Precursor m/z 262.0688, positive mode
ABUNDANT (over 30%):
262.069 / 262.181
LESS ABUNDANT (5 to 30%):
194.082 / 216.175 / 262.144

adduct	[M+Na]+
formula	C11H13NO5
instrument	Orbitrap ID-X
collision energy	NCE 20%
